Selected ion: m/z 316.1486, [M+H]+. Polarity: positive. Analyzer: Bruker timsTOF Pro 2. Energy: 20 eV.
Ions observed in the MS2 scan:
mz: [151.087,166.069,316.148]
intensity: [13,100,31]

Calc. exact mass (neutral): 315.1405. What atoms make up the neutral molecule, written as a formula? C17H21N3OS. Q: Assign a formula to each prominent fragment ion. 166.069 C9H12NS+; 151.087 C8H11N2O+. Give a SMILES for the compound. Cc1csc(C2(NC(=O)CCc3ccncc3)CCCC2)n1. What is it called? N-[1-(4-methyl-1,3-thiazol-2-yl)cyclopentyl]-3-(pyridin-4-yl)propanamide.
